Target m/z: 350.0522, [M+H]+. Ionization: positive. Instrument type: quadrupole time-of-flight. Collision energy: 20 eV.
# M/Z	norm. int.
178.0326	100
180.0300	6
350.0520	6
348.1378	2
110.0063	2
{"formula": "C16H15NO4S2", "smiles": "Cc1oc(-c2cccs2)nc1COc1ccc(S(C)(=O)=O)cc1"}
